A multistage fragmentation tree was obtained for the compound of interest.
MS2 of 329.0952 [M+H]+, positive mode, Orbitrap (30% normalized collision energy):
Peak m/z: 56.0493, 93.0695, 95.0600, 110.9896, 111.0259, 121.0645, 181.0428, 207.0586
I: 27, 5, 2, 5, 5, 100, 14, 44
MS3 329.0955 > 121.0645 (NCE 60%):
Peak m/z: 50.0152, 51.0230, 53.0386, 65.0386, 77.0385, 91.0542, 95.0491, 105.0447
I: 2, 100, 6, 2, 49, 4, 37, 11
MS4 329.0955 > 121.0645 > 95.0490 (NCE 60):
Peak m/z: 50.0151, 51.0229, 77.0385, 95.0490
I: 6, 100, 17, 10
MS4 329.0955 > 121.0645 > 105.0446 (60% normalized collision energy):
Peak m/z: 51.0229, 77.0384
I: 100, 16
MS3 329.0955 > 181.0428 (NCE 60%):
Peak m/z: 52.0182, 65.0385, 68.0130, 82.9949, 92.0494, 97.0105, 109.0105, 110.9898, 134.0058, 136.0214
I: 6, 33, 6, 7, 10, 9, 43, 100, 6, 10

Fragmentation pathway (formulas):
C17H17N2O3S+ -(C9H8N2O2S)-> C8H9O+ -(C2H2)-> C6H7O+
C17H17N2O3S+ -(C9H8O2)-> C8H9N2OS+
formula: C17H16N2O3S
smiles: C(=O)(NCc1cc(-c2cccs2)on1)C(C)Oc1ccccc1
